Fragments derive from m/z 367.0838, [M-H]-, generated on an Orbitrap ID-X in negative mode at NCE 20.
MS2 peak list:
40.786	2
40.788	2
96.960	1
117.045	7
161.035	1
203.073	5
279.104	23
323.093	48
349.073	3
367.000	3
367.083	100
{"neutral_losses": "CO2 (carbon dioxide) to 323.093", "formula": "C18H13FN4O4", "smiles": "c1(F)cnc(Nc2cccc(C(=O)O)c2)nc1Nc1ccc(C(=O)O)cc1"}
